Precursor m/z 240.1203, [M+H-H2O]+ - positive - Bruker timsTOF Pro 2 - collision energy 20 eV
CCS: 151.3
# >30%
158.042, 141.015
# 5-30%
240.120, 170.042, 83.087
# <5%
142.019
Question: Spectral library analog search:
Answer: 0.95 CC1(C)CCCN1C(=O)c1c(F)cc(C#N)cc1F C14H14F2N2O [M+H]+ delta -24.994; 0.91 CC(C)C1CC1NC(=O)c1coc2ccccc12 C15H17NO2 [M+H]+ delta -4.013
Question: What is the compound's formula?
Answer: C13H17F2NO2
Question: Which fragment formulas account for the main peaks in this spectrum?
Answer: 170.042 C8H6F2NO+, 158.042 C7H6F2NO+, 141.015 C7H3F2O+
Question: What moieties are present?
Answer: amide; alcohol; benzene ring; aryl fluoride
Question: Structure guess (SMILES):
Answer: CC(C)C(C)(O)CNC(=O)c1ccc(F)c(F)c1
